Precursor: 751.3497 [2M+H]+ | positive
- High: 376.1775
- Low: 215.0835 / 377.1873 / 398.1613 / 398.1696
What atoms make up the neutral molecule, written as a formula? C21H21N5O2. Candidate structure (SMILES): CC(NC(=O)c1ccc2c(c1)CCC2)c1ccc(-n2cc(C(N)=O)nn2)cc1. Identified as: 1-(4-{1-[(2,3-dihydro-1H-inden-5-yl)formamido]ethyl}phenyl)-1H-1,2,3-triazole-4-carboxamide. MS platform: Bruker timsTOF Pro 2. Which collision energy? 20 eV. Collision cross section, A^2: 277.2.
